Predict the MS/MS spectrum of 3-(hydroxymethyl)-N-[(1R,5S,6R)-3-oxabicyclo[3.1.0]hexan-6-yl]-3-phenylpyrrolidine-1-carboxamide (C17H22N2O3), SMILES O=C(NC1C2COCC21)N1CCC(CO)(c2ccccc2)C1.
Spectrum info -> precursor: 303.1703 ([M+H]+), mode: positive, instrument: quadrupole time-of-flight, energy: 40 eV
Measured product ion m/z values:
strong (>30%): 91.055 [C7H7+] 143.087 [C11H11+] 128.063 [C10H8+]
medium (5-30%): 158.098 [C11H12N+] 115.055 [C9H7+] 131.086 [C10H11+] 117.071 [C9H9+] 141.071 [C11H9+]
weak (<5%): 127.055 [C10H7+]
CCS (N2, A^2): 175.9
